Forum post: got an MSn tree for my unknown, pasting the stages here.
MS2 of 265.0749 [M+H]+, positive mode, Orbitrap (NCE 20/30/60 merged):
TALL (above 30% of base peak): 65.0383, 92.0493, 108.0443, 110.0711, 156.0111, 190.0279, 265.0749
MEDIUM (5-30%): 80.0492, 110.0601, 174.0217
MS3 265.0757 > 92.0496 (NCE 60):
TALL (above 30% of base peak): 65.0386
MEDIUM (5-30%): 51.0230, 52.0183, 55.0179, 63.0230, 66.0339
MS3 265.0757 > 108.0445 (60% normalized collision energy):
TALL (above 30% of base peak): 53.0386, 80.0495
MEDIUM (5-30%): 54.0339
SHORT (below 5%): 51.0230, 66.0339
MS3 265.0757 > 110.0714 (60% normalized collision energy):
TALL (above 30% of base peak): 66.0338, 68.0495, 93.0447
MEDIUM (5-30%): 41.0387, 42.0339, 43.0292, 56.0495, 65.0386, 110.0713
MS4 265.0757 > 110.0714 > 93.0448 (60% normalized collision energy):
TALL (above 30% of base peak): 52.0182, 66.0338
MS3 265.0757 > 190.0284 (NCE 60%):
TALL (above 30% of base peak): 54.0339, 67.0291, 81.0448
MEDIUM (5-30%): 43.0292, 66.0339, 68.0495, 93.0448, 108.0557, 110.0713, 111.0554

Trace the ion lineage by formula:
C11H13N4O2S+ -(C5H7N3O2S)-> C6H6N+
C11H13N4O2S+ -(C6H5NO2S)-> C5H8N3+ -(H3N)-> C5H5N2+
formula	C11H12N4O2S
class	Benzenesulfonamides
smiles	N(c1nccc(C)n1)S(=O)(=O)c1ccc(N)cc1
name	sulfamerazine
